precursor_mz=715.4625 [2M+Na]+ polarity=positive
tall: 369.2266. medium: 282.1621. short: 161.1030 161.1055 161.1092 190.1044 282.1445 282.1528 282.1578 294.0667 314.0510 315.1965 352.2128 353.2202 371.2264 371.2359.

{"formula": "C19H30N4O2", "smiles": "CN(C)C(=O)CC1(O)CCCN(Cc2ccc(N3CCCC3)nc2)C1", "instrument": "Bruker timsTOF Pro 2", "collision_energy": "60 eV"}
